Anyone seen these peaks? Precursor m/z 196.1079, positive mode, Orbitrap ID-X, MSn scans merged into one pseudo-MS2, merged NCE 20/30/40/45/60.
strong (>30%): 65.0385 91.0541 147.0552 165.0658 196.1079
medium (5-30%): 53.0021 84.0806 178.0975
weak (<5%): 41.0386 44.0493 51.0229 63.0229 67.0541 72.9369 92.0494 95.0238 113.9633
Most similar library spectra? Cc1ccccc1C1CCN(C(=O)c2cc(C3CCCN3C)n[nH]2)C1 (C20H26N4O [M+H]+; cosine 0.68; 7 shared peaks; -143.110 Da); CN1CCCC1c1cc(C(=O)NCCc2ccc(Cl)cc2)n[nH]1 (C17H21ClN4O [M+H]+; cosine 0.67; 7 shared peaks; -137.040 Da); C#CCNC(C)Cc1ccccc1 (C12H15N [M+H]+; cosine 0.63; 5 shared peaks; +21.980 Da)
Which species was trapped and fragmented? [M+H]+
Which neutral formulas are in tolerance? C9H13N3O2 (-0.8 ppm)
What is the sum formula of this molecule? C9H13N3O2
What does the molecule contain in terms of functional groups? carboxylic acid; tertiary amine; pyrrolidine; pyrazole
Putative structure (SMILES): CN1CCCC1c1cc(C(=O)O)n[nH]1
